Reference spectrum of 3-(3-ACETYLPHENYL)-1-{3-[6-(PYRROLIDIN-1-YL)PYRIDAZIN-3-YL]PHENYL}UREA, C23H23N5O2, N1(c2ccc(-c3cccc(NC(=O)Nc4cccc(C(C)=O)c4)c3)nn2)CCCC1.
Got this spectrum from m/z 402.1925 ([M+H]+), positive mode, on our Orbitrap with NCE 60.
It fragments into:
**major** 198.066 267.124
**moderate** 70.065 155.060 156.068 171.055 225.077 241.144
